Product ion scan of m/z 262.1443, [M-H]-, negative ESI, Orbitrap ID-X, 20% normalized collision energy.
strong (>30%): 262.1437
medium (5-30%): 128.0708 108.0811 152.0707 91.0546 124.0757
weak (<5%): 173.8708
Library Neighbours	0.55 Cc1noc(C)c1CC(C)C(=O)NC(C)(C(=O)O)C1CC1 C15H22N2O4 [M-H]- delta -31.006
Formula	C15H21NO3
Fragments	152.0707 C8H10NO2-; 128.0708 C6H10NO2-; 108.0811 C7H10N-
Smiles	O=C(O)C1(NC(CO)Cc2ccccc2)CCCC1
